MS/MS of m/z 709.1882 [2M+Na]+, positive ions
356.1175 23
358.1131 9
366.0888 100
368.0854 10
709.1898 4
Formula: C17H17N3O3S
Rdbe: 11
Instrument: Bruker timsTOF Pro 2
Collision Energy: 20 eV
Ccs: 253.5
